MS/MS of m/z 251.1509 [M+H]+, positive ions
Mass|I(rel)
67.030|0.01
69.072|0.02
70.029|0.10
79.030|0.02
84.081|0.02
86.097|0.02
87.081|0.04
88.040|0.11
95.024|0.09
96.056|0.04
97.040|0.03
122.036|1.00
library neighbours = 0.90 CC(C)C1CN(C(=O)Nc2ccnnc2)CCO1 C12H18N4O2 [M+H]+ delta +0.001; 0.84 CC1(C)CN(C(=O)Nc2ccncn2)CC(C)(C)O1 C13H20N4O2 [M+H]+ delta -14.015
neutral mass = 250.1430
candidate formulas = C9H19FN4O3 (-2.0 ppm), C12H18N4O2 (+2.6 ppm), C7H19ClN8 (+6.0 ppm), C11H22O6 (+7.9 ppm); 7 CHNOPSFCl formulas within 10 ppm
formula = C12H18N4O2
fragments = 122.036 C5H4N3O+, 88.040 C3H6NO2+, 70.029 C3H4NO+
groups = urea; morpholine
smiles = CC1N(C(=O)Nc2ccnnc2)CCOC1(C)C
instrument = Bruker timsTOF Pro 2
collision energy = 60 eV
ccs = 162.9
